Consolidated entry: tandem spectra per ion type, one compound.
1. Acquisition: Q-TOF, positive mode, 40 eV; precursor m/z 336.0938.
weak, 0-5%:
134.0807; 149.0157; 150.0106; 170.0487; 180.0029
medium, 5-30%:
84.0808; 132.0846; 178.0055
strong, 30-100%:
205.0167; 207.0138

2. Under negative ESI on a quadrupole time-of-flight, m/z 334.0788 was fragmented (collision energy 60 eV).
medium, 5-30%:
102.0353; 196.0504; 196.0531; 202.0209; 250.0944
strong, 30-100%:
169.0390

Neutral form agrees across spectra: 335.0865 from 336.0938 as [M+H]+; 335.0861 from 334.0788 as [M-H]-.
1. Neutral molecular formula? C16H18ClN3OS
2. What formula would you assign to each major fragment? from the [M+H]+ precursor, 205.0167 C10H6ClN2O+, 132.0846 C6H14NS+, 84.0808 C5H10N+
3. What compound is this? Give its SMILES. CSCC1CCN(C(=O)c2c[nH]nc2-c2ccccc2Cl)C1
